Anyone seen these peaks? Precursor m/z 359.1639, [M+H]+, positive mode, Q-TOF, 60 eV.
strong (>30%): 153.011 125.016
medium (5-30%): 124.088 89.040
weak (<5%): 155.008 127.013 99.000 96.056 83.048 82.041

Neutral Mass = 358.1560
Precursor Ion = C19H24ClN4O+
Formula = C19H23ClN4O
Groups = amide, benzene ring, piperidine, aryl chloride
Smiles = Cc1cc(Cl)ccc1C(=O)N1CCCCC1c1nnc2n1CCCC2
